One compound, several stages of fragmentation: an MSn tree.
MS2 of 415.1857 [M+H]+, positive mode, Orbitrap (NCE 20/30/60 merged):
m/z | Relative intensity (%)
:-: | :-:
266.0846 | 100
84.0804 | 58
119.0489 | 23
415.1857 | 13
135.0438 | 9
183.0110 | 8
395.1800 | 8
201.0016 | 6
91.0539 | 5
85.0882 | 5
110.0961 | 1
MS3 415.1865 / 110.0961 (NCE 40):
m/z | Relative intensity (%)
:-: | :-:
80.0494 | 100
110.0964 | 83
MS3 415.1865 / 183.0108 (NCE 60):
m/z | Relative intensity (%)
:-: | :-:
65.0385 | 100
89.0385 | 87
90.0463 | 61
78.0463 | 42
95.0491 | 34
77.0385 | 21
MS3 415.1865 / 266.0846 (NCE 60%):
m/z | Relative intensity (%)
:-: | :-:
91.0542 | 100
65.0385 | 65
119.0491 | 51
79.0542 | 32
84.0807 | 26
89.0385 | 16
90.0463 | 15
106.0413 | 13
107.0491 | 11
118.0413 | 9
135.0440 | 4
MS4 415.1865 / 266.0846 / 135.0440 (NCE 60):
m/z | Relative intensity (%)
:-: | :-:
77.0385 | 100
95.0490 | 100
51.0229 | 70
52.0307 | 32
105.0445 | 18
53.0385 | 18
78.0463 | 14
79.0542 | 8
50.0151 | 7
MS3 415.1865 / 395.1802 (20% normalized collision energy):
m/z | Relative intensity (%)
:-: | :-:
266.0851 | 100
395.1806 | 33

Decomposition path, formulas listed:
C20H29F2N2O3S+, minus C13H17F2NO3S gives C7H12N+
C20H29F2N2O3S+, minus C12H22F2N2 gives C8H7O3S+
C20H29F2N2O3S+, minus C7H13F2N gives C13H16NO3S+
C20H29F2N2O3S+, minus FH gives C20H28FN2O3S+
Empirical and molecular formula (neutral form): C20H28F2N2O3S
Tentative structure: Cc1ccc(S(=O)(=O)N2CCCCC2)cc1C(=O)NCC1CCC(F)(F)CC1
